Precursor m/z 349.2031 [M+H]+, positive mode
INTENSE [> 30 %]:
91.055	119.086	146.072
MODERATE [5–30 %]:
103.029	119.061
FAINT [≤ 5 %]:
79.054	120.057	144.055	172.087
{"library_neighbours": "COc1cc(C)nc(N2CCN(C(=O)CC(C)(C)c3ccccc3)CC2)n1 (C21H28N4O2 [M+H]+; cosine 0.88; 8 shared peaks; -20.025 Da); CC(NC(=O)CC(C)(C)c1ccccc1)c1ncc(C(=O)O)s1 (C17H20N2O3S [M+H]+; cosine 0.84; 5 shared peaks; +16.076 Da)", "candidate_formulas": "C21H24N4O (+2.3 ppm), C20H28O5 (+6.2 ppm), C14H21FN10 (+6.8 ppm), C18H28N4OS (-7.3 ppm); 33 CHNOPSFCl formulas within 10 ppm", "formula": "C21H24N4O", "groups": "amide; nitrile; benzene ring; pyridine; piperazine", "smiles": "CC(C)(CC(=O)N1CCN(c2cc(C#N)ccn2)CC1)c1ccccc1", "name": "2-[4-(3-methyl-3-phenylbutanoyl)piperazin-1-yl]pyridine-4-carbonitrile", "instrument": "Bruker timsTOF Pro 2", "collision_energy": "60 eV", "ccs": "191.4"}
